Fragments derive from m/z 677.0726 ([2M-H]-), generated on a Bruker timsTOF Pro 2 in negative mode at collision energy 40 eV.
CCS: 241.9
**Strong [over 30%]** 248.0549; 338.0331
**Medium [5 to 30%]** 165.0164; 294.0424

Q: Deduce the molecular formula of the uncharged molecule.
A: C15H14FNO3S2
Q: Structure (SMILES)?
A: Cc1c(C(=O)NC2(C(=O)O)CCSC2)sc2cccc(F)c12
Q: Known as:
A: 3-(4-fluoro-3-methyl-1-benzothiophene-2-amido)thiolane-3-carboxylic acid
